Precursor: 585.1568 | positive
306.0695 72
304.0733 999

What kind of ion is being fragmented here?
[2M+Na]+
Write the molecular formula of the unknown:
C12H15N3O3S
Instrument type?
Bruker timsTOF Pro 2
Energy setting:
40 eV
CCS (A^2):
227.2
